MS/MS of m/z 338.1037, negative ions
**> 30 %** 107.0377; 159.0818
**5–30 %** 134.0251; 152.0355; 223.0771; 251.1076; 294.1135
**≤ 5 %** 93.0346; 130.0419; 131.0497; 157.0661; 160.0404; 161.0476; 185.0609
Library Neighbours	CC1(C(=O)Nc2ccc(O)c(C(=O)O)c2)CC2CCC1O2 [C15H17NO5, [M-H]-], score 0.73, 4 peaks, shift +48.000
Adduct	[M-H]-
Neutral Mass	339.1107
Candidate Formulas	C19H17NO5 (+0.9 ppm), C20H13N5O (-3.0 ppm), C15H18F5NS (+8.7 ppm); 70 CHNOPSFCl formulas within 10 ppm
Formula	C19H17NO5
Name	5-{[(3'R,4S)-2,3-dihydrospiro[1-benzopyran-4,1'-cyclopropan]-3'-yl]amido}-2-hydroxybenzoic acid
Smiles	O=C(O)c1cc(NC(=O)C2CC23CCOc2ccccc23)ccc1O
Instrument	Bruker timsTOF Pro 2
Collision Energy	40 eV
Ccs	179.0
